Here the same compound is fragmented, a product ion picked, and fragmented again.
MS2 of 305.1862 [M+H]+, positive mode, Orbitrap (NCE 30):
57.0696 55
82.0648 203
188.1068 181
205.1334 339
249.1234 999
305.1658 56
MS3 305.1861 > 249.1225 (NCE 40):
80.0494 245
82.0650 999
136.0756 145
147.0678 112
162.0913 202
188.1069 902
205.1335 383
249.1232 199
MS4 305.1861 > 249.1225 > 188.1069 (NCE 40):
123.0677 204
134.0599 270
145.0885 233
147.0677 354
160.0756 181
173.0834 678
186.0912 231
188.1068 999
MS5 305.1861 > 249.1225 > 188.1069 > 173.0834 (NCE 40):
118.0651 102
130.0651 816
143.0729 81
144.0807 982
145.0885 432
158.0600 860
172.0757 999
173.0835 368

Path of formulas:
C17H25N2O3+ -(C4H8)-> C13H17N2O3+ -(CH3NO2)-> C12H14NO+ -(CH3)-> C11H11NO+
Give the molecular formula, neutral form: C17H24N2O3. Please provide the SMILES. C12CC(CN1c1cccc(OC)c1)N(C(=O)OC(C)(C)C)C2.
